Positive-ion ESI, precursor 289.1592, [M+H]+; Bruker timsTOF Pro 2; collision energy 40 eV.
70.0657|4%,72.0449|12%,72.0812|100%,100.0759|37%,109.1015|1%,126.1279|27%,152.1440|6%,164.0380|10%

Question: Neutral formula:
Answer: C13H24N2O3S
Question: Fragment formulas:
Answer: 164.0380 C5H10NO3S+, 126.1279 C8H16N+, 100.0759 C5H10NO+, 72.0812 C4H10N+, 72.0449 C3H6NO+, 70.0657 C4H8N+
Question: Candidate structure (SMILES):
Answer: CC(C(=O)N(C)C)S(=O)(=O)N1CCC(CC2CC2)C1
